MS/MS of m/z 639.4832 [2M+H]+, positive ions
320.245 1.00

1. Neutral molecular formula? C17H29N5O
2. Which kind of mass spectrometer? Bruker timsTOF Pro 2
3. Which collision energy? 20 eV
4. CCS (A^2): 255.5
